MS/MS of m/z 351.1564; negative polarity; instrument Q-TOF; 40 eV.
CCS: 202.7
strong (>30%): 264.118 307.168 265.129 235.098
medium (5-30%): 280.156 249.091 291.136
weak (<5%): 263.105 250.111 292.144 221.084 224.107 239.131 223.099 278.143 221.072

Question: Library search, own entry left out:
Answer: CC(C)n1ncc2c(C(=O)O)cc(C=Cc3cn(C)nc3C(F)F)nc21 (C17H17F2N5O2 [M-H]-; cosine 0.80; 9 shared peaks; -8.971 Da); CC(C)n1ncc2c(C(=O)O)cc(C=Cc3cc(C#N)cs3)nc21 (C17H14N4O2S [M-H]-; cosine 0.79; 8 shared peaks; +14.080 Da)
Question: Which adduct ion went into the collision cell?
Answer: [M-H]-
Question: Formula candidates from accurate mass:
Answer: C18H20N6O2 (-3.1 ppm), C12H24F4N2O5 (+4.4 ppm), C15H23F3N2O4 (+7.6 ppm); 56 CHNOPSFCl formulas within 10 ppm
Question: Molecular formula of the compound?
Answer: C18H20N6O2
Question: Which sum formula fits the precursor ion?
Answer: C18H19N6O2-
Question: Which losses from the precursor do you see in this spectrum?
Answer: CO2 (carbon dioxide) to 307.168
Question: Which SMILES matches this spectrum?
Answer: CC(C)n1ncc2c(C(=O)O)cc(C=Cc3cnc(N(C)C)nc3)nc21
